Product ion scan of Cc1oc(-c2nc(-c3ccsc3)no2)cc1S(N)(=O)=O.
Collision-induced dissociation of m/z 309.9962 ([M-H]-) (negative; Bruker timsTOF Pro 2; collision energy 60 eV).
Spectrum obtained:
61.9708 19
63.9629 11
77.9661 16
79.9814 100
89.9993 5
119.0262 3
